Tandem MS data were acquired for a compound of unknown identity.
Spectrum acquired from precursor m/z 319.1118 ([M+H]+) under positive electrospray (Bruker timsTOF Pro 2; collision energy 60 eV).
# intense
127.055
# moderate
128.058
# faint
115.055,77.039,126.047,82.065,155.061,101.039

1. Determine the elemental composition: C16H18N2O3S
2. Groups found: amide; sulfonamide; benzene ring; piperidine
3. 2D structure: NC(=O)C1CCN(S(=O)(=O)c2cccc3ccccc23)CC1
